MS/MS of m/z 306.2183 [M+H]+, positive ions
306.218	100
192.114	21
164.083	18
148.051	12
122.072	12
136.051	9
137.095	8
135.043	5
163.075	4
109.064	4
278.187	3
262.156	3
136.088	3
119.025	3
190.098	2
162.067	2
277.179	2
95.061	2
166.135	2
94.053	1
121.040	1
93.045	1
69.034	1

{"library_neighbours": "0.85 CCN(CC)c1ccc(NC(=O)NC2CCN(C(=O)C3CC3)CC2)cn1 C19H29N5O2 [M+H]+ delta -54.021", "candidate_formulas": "C14H28FN3O3 (-1.5 ppm), C17H27N3O2 (+2.3 ppm), C16H32ClNO2 (-3.7 ppm), C14H31N3O2S (-8.8 ppm); 9 CHNOPSFCl formulas within 10 ppm", "formula": "C17H27N3O2", "fragments": "278.187 C15H24N3O2+; 192.114 C10H14N3O+; 164.083 C8H10N3O+; 109.064 C7H9O+", "smiles": "CCN(CC)c1ccc(NC(=O)C2CCOC2C(C)C)cn1", "instrument": "Bruker timsTOF Pro 2", "collision_energy": "stepped 20/40/60 eV", "ccs": "183.2"}
